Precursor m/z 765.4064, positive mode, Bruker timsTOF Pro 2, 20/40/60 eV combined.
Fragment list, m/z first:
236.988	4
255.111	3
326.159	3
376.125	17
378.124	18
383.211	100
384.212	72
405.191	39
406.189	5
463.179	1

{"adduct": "[2M+H]+", "formula": "C21H26N4O3", "precursor_ion": "C42H53N8O6+"}
